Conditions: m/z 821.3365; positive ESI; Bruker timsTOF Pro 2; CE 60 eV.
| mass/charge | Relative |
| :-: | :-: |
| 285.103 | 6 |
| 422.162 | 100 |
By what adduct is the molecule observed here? [2M+Na]+. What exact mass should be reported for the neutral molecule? 399.1729. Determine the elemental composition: C20H25N5O2S. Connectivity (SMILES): C=CCn1cc(C(=O)N2CCC3(CC2)CC3N(Cc2ccsc2)C(C)=O)nn1.
